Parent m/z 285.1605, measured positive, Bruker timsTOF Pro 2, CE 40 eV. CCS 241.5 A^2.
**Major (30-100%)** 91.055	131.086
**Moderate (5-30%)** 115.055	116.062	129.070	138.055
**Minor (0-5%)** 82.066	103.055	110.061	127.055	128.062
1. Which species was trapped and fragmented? [M+H]+
2. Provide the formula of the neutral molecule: C17H20N2O2
3. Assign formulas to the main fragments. 138.055 C7H8NO2+, 131.086 C10H11+, 129.070 C10H9+, 128.062 C10H8+, 116.062 C9H8+, 115.055 C9H7+, 103.055 C8H7+, 91.055 C7H7+
4. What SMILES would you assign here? CC(C)c1ocnc1C(=O)NC1CC(c2ccccc2)C1
5. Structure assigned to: 5-(propan-2-yl)-N-[(1r,3r)-3-phenylcyclobutyl]-1,3-oxazole-4-carboxamide
